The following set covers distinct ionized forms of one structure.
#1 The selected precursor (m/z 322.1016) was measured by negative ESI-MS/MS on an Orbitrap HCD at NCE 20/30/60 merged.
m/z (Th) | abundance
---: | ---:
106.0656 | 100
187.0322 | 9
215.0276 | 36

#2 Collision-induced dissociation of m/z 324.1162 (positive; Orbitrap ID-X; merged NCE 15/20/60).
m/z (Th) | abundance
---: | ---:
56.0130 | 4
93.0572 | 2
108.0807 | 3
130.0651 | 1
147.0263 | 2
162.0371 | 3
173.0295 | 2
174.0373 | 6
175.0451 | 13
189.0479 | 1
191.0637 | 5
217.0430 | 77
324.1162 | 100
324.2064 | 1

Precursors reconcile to 323.1089 from 322.1016 as [M-H]-, 323.1089 from 324.1162 as [M+H]+.
Best-fit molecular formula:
C18H17N3OS
Peak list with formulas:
from the [M+H]+ precursor, 217.0430 C11H9N2OS+; 191.0637 C10H11N2S+; 175.0451 C10H9NS+; 174.0373 C10H8NS+; 56.0130 C2H2NO+
Q: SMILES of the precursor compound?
Cc1cccc(NC(=O)NCc2cncc(-c3ccsc3)c2)c1
